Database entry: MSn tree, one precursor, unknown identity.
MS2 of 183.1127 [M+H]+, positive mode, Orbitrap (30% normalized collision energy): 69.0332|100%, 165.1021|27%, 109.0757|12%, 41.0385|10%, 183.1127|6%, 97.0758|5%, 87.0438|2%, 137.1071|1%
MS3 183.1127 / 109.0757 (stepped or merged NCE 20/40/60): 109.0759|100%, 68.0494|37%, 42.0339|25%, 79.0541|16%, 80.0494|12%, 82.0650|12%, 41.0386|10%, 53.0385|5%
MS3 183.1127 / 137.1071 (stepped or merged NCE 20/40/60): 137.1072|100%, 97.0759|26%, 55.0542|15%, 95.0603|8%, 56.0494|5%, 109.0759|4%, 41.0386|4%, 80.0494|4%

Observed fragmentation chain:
C9H15N2O2+, minus C3H6O2 gives C6H9N2+
C9H15N2O2+, minus CH2O2 gives C8H13N2+
Q: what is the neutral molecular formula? C9H14N2O2
Structure, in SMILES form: Cc1cc(C)n(CC(C)C(=O)O)n1
